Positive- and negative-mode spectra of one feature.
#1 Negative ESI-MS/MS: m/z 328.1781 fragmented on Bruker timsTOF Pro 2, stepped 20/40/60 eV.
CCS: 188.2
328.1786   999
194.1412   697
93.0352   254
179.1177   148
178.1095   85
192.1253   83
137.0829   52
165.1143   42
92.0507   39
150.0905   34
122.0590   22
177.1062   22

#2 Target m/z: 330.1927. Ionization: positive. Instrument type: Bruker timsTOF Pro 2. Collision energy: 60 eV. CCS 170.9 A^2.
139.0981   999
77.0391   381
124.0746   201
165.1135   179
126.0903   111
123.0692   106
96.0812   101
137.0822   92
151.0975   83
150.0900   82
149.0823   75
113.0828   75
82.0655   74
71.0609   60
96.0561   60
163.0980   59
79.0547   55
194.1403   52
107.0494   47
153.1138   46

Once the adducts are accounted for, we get 329.1854 from 328.1781 as [M-H]-; 329.1854 from 330.1927 as [M+H]+.
So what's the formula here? C17H23N5O2. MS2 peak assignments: from the [M+H]+ precursor, 165.1135 C8H13N4+; 139.0981 C6H11N4+; 126.0903 C7H12NO+; 124.0746 C7H10NO+; 77.0391 C6H5+. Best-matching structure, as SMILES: CN(C)c1n[nH]c(C2CCN(C(=O)COc3ccccc3)CC2)n1.
